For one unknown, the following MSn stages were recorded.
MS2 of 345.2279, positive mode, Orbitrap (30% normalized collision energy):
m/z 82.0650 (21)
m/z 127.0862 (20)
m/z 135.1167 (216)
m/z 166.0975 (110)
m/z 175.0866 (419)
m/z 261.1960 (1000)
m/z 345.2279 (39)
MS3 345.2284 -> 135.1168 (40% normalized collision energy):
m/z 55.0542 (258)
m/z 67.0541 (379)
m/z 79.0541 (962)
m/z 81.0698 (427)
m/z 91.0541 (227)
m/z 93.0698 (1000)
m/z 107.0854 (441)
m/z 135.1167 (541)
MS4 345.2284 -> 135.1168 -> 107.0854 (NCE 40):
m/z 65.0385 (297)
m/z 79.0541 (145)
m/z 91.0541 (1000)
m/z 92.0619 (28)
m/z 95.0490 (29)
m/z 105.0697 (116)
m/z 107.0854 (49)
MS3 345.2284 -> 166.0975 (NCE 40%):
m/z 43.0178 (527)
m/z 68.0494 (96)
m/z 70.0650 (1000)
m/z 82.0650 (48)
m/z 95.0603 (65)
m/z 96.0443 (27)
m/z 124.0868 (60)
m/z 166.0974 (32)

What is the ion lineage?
C19H29N4O2+ -(C9H14N4O2)-> C10H15+ -(C2H4)-> C8H11+
C19H29N4O2+ -(C11H17NO)-> C8H12N3O+
By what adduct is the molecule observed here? [M+H]+. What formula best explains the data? C19H28N4O2. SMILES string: N1(CC(=O)NC2C3CC4CC(C3)CC2C4)CCCC1c1noc(C)n1.
